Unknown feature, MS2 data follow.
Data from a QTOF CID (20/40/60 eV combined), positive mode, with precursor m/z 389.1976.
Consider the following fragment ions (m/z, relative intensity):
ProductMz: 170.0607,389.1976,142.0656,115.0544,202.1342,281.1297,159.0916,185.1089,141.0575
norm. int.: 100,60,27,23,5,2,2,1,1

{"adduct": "[M+H]+", "neutral_mass": "388.1899", "precursor_ion": "C23H25N4O2+", "fragments": "202.1342 C12H16N3+; 170.0607 C11H8NO+; 142.0656 C10H8N+", "formula": "C23H24N4O2", "rdbe": "14", "groups": "amide, benzene ring, pyridine, piperidine", "smiles": "Cc1ccc(NC(=O)C2CCN(C(=O)c3cccc4ccc(C)nc34)CC2)nc1"}
